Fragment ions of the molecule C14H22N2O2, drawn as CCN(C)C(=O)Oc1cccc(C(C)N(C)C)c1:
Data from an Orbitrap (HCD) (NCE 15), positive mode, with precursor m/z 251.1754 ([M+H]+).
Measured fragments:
206.117|1.00 = C12H16NO2+
46.065|0.40 = C2H8N+
251.175|0.19 = C14H23N2O2+
86.060|0.02 = C4H8NO+
